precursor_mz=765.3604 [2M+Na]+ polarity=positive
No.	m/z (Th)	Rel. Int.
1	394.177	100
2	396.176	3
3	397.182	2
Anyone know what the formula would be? C20H25N3O4. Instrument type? Bruker timsTOF Pro 2. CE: 40 eV. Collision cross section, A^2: 268.4.
